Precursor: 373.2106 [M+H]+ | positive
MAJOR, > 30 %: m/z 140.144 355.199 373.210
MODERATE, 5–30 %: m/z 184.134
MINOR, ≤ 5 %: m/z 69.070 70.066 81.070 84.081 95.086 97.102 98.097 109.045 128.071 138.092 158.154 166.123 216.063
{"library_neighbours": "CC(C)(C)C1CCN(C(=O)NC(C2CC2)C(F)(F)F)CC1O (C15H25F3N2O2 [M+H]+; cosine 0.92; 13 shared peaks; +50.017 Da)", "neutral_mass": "372.2025", "candidate_formulas": "C19H27F3N2O2 (+2.3 ppm), C10H29FN10S2 (+8.4 ppm), C24H27F3 (-8.5 ppm), C15H23F3N8 (+9.5 ppm); 57 CHNOPSFCl formulas within 10 ppm", "formula": "C19H27F3N2O2", "groups": "alcohol, urea, benzene ring, piperidine, trifluoromethyl", "smiles": "CC(C)(C)C1CCN(C(=O)NC(Cc2ccccc2)C(F)(F)F)CC1O", "instrument": "Bruker timsTOF Pro 2", "collision_energy": "20/40/60 eV combined", "ccs": "179.2"}
